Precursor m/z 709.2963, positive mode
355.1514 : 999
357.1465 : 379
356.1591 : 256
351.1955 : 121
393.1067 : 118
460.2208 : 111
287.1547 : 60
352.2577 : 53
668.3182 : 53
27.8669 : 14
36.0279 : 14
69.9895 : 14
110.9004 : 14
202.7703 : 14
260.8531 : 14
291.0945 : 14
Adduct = [2M+H]+
Formula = C16H23ClN4O3
Precursor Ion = C32H47Cl2N8O6+
Groups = amide; piperidine; pyrazole; aryl chloride
Smiles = Cn1cc(Cl)c(C(=O)N2CCC(CC3OCCC3C(N)=O)CC2)n1
Name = (2R,3R)-2-{[1-(4-chloro-1-methyl-1H-pyrazole-3-carbonyl)piperidin-4-yl]methyl}oxolane-3-carboxamide
Instrument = Bruker timsTOF Pro 2
Collision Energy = 20 eV
Ccs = 258.0
